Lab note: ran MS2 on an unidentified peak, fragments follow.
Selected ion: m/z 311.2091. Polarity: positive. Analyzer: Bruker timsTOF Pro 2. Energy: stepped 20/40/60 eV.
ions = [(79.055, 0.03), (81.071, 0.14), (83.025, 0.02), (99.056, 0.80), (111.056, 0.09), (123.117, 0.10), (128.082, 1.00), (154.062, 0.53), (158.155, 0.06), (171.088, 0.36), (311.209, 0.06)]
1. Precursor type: [M+H]+
2. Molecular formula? C15H26N4O3
3. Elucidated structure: Cc1noc(CCNC(=O)NC(C)(CO)C2CCCCC2)n1
